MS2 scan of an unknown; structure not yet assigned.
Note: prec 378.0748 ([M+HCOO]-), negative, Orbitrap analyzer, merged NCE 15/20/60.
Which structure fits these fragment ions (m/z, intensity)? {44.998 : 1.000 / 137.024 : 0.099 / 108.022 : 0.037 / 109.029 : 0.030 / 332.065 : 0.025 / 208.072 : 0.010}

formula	C17H16ClNO4
smiles	c1cc2c(cc1OCCNC(=O)Cc1ccc(Cl)cc1)OCO2
